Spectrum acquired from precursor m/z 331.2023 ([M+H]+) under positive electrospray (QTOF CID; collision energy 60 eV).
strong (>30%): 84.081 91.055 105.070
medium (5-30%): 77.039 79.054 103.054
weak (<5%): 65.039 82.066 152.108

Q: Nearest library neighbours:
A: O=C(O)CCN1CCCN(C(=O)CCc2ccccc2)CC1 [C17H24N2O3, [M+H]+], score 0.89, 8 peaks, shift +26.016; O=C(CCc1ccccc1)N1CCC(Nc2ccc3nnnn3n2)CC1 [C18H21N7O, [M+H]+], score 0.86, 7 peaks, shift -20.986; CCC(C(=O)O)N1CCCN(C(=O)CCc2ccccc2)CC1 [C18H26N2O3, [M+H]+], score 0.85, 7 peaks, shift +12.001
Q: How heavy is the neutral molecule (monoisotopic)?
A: 330.1943
Q: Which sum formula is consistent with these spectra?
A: C19H26N2O3
Q: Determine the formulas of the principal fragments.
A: 105.070 C8H9+; 103.054 C8H7+; 91.055 C7H7+; 84.081 C5H10N+; 82.066 C5H8N+; 79.054 C6H7+; 77.039 C6H5+
Q: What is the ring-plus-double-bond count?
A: 8
Q: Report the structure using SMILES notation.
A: CC1(C(=O)NC2CCN(C(=O)CCc3ccccc3)CC2)COC1
